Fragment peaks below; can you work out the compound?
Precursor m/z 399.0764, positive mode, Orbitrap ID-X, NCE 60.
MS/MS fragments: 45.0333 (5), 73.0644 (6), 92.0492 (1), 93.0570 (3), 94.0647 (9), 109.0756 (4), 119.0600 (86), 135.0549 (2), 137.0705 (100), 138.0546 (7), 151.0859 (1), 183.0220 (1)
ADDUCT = [M+H]+
FORMULA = C17H19ClN2O5S
GROUPS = amide, methoxy, sulfonamide, benzene ring, pyridine, aryl chloride
SMILES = O=C(NS(=O)(=O)c1cc(Cl)ccc1OC(C)COC)c1ccnc(C)c1
